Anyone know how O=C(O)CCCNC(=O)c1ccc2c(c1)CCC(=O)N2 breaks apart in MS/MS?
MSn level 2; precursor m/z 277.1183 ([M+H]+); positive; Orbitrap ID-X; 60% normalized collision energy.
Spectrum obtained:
strong (>30%): 118.0647 [C8H8N+] 174.0546 [C10H8NO2+]
medium (5-30%): 91.0538 [C7H7+] 104.0490 [C7H6N+] 117.0569 [C8H7N+] 146.0596 [C9H8NO+] 164.0702
weak (<5%): 132.0440 [C8H6NO+]
